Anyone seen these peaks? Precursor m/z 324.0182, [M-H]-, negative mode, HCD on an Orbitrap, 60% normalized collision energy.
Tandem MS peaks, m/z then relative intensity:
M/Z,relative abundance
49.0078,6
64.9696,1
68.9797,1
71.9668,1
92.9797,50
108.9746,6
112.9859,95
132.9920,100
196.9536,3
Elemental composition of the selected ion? C11H12F2NO4S2-. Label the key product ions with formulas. 49.0078 C4H-. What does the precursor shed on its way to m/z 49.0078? C7H11F2NO4S2. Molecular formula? C11H13F2NO4S2. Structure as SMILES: OC(=O)C1CCCCN1S(=O)(=O)c1cscc1C(F)F.
